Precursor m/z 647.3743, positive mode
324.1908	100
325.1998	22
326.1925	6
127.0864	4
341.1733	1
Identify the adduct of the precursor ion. [2M+H]+
Candidate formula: C16H25N3O4
Structure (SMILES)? CC(C)c1cc(NC(=O)NC(C)C2CC(C(=O)O)C2(C)C)no1
MS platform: Bruker timsTOF Pro 2
CE: 20 eV
